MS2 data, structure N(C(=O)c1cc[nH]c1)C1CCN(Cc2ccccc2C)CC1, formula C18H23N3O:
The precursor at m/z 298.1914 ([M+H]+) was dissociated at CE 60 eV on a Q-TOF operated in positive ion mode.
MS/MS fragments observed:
large (>30%): 94.029 [C5H4NO+]; 105.070 [C8H9+]
medium (5-30%): 77.040 [C6H5+]; 79.055 [C6H7+]; 103.055 [C8H7+]
CCS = 172.2
